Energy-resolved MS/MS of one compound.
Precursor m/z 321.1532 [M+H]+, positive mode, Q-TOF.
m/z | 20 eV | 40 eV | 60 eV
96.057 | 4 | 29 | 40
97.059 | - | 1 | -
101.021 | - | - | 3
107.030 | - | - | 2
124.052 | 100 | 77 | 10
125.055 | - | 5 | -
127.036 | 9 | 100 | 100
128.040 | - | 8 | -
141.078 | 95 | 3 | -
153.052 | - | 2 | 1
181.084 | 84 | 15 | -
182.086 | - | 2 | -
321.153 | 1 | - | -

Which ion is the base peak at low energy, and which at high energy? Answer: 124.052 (C5H6N3O+) and 127.036 (C7H5F2+), respectively.
1. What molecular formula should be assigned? C16H18F2N4O
2. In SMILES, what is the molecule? O=C(CCc1nnc[nH]1)NC1(c2ccc(F)cc2F)CCCC1
